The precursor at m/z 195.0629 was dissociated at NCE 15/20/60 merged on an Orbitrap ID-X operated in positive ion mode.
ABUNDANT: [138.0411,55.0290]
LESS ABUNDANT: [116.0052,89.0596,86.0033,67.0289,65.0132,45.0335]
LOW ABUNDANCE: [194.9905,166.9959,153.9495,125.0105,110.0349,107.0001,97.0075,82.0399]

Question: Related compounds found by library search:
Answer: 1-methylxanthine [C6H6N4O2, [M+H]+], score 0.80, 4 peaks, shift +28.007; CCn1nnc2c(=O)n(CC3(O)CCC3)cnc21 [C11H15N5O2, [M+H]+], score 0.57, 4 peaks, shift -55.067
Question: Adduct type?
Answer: [M+H]+
Question: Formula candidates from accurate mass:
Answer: C8H9F3O2 (+0.8 ppm), C6H6N6O2 (+2.1 ppm), C6H14N2OS2 (+4.5 ppm), C11H11FS (-4.8 ppm)
Question: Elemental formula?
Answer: C6H6N6O2
Question: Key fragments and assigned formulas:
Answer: 138.0411 C4H4N5O+
Question: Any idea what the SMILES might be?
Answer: Cn1nnc2c(C(N)=O)ncn2c1=O
Question: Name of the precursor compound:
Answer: temozolomide
